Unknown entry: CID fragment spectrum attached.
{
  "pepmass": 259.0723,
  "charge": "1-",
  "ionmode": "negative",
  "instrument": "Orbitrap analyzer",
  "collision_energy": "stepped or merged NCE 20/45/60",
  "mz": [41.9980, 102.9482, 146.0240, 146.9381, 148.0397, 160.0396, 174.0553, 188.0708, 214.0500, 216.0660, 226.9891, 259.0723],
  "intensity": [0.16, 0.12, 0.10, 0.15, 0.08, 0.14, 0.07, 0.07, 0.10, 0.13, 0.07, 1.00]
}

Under [M-H]-, neutral M equals 259.0723 + 1.0073 = 260.0796 Da.
How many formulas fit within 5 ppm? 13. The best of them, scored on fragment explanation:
C11H14F2N2OS +0.3 ppm, 32%
C13H12N2O4 -0.5 ppm, 71%
C7H13N6O3P +3.5 ppm, 46%
C6H18ClN4O3P -3.6 ppm, 57%
Peak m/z 214.0500 is consistent with C12H8NO3-, a subformula of C13H12N2O4 but not of C6H18ClN4O3P.
Fragment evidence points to C13H12N2O4; deviation -0.5 ppm, 9 rings plus double bonds.
Working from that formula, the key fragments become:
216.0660 C12H10NO3-, loss of isocyanic acid (CHNO)
214.0500 C12H8NO3-, loss of formamide (or NH3 + CO) (CH3NO)
160.0396 C9H6NO2-, loss of C4H5NO2
146.0240 C8H4NO2-, loss of C5H7NO2
41.9980 CNO-, loss of C12H11NO3; cyanate
Which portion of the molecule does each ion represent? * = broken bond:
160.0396 *C(*)N1Cc2ccc(O)cc2C1=O
146.0240 *N1Cc2ccc(O)cc2C1=O
Conclusion: 3-(6-hydroxy-1-oxoisoindolin-2-yl)piperidine-2,6-dione, C13H12N2O4, O=C1CCC(N2Cc3ccc(O)cc3C2=O)C(=O)N1.
Stereo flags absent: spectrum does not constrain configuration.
